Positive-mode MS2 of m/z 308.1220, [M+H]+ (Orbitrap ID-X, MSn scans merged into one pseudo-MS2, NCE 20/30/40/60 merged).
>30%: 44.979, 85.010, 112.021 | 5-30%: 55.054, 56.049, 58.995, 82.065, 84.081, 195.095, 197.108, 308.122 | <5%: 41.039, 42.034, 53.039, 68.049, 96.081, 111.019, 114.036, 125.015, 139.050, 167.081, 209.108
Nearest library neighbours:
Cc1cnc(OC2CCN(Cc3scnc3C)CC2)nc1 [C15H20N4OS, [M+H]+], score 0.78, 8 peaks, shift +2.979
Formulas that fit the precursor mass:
C9H21Cl2F2N5 (+1.7 ppm), C15H18FN3OS (-2.4 ppm), C7H20ClF2N7S (-3.3 ppm), C10H21N5O2S2 (+3.4 ppm), C9H18ClN7O3 (-4.0 ppm); 20 CHNOPSFCl formulas within 5 ppm
Predicted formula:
C15H18FN3OS
Product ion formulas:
197.108 C10H14FN2O+; 195.095 C10H15N2S+; 112.021 C5H6NS+; 84.081 C5H10N+; 82.065 C5H8N+; 56.049 C3H6N+; 55.054 C4H7+; 41.039 C3H5+
Groups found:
tertiary amine; pyridine; pyrrolidine; thiazole; aryl fluoride
Best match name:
5-fluoro-2-({1-[(4-methyl-1,3-thiazol-5-yl)methyl]pyrrolidin-3-yl}methoxy)pyridine
SMILES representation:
Cc1ncsc1CN1CCC(COc2ccc(F)cn2)C1
